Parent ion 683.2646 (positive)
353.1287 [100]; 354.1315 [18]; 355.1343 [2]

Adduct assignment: [2M+Na]+
Elemental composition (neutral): C18H19FN2O3
Which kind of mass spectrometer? Bruker timsTOF Pro 2
Which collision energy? stepped 20/40/60 eV
Collision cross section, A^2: 249.3
